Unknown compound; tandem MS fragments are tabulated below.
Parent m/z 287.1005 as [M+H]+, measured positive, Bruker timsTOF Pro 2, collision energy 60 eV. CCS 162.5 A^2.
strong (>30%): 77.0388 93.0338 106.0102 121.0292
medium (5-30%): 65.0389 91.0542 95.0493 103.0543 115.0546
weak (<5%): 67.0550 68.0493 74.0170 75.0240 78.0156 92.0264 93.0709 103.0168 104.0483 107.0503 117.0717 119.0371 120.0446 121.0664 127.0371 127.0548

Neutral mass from [M+H]+: 287.1005 - 1.0073 = 286.0932 Da.
Of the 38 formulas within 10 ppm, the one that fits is C13H13F3N2O2 (+1.1 ppm, RDBE 7).
What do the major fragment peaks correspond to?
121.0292 C7H5O2+, loss of C6H9F3N2
106.0102 C3H2F2NO+, loss of C10H12FNO
95.0493 C6H7O+, loss of C7H7F3N2O
93.0338 C6H5O+, loss of C7H9F3N2O
77.0388 C6H5+, loss of C7H9F3N2O2; phenyl
Explained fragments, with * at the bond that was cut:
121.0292 *Oc1ccc(C(*)=O)cc1
95.0493 *Oc1ccc(*)cc1
93.0338 *Oc1ccc(*)cc1
77.0388 *c1ccc(*)cc1
We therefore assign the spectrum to N#CCCCOc1ccc(C(=O)NCC(F)(F)F)cc1, a compound of formula C13H13F3N2O2.
